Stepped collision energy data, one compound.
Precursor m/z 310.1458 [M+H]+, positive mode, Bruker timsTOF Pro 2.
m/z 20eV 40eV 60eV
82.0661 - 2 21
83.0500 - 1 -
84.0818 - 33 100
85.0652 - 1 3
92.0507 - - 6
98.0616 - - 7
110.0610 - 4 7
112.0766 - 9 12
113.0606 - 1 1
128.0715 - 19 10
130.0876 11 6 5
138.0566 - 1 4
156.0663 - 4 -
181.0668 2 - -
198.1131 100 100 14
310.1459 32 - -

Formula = C16H20FNO4
Smiles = CC1(C(=O)O)CCN(C(=O)CCCOc2cccc(F)c2)C1
